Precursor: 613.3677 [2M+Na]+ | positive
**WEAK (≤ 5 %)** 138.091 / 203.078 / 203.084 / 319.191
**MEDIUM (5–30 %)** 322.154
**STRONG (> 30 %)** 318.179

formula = C15H25N3O3
fragments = 318.179 C15H25N3NaO3+
smiles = Cc1onc(C)c1C(C)CNC(=O)NC1(CCO)CCC1
name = 1-[2-(3,5-dimethyl-1,2-oxazol-4-yl)propyl]-3-[1-(2-hydroxyethyl)cyclobutyl]urea
instrument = Bruker timsTOF Pro 2
collision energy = stepped 20/40/60 eV
ccs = 243.2
